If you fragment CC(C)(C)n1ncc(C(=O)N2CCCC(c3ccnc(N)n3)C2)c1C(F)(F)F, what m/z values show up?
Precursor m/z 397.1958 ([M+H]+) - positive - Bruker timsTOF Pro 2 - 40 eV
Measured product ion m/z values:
strong (>30%): 162.1034 163.0124 [C5H2F3N2O+] 179.1295 [C9H15N4+] 341.1341 [C14H16F3N6O+]
medium (5-30%): 136.0876 150.1035 301.1214 [C14H14FN6O+]
weak (<5%): 281.1150
